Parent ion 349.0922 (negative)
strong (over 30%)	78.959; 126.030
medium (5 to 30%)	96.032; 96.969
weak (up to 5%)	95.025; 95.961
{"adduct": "[M-H]-", "neutral_mass": "350.0991", "candidate_formulas": "C11H19FN6O2S2 (-0.1 ppm), C11H19N4O7P (+1.0 ppm), C15H24Cl2N2OS (+2.4 ppm), C11H14ClF3N8 (+3.6 ppm); 54 CHNOPSFCl formulas within 5 ppm", "formula": "C11H19N4O7P", "fragments": "126.030 C4H4N3O2-, 96.969 H2O4P-, 78.959 O3P-", "smiles": "Cc1ncc([N+](=O)[O-])n1CC(CN1CCOCC1)OP(=O)(O)O", "name": "Dextrorotation nimorazole phosphate ester", "instrument": "Orbitrap ID-X", "collision_energy": "NCE 60"}
